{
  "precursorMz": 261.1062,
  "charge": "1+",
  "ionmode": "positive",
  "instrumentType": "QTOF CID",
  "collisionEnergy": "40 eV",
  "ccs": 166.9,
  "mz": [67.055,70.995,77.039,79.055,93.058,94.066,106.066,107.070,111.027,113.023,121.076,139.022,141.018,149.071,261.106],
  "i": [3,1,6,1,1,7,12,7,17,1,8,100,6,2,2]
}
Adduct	[M+H]+
Formula	C14H16N2OS
Smiles	Cc1cc(C(=O)NCc2ccncc2C)c(C)s1
